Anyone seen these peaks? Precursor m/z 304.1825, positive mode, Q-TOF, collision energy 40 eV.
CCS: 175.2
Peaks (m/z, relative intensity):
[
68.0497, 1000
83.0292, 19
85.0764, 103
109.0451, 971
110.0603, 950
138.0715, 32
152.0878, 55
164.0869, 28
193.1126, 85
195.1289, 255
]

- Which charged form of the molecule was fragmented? [M+H]+
- From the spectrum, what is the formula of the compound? C17H22FN3O
- Structure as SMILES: Cc1noc(C)c1CN1CCN(Cc2ccccc2F)CC1
- What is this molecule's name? 1-[(3,5-dimethyl-1,2-oxazol-4-yl)methyl]-4-[(2-fluorophenyl)methyl]piperazine
